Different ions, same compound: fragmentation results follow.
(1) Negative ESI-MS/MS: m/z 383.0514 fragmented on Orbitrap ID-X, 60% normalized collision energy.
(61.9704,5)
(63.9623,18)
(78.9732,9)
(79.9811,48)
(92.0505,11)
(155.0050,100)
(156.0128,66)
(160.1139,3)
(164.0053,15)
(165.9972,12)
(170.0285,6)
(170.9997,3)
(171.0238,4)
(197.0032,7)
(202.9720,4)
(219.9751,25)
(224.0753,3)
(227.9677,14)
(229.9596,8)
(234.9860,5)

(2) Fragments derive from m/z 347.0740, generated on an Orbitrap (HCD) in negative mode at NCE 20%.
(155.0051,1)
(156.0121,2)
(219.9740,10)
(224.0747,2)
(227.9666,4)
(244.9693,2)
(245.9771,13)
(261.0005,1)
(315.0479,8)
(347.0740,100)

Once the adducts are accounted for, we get 348.0820 from 383.0514 as [M+Cl]-; 348.0813 from 347.0740 as [M-H]-.
Which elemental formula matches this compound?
C13H20N2O5S2
Which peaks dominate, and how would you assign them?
from the [M-H]- precursor, 315.0479 C12H15N2O4S2-, 245.9771 C7H6N2O4S2-, 227.9666 C7H4N2O3S2-, 219.9740 C6H6NO4S2-
Connectivity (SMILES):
O(C)C1CC(NS(=O)(=O)c2cccc(S(N)(=O)=O)c2)C1(C)C
